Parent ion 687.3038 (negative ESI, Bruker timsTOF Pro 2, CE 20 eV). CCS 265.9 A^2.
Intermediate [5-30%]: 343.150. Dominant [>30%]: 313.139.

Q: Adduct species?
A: [2M-H]-
Q: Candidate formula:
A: C19H24N2O2S
Q: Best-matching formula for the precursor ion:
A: C38H47N4O4S2-
Q: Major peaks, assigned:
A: 313.139 C18H21N2OS-
Q: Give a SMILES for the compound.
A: CCC1(CCc2ccccc2)CCCN1C(=O)c1csc(CO)n1
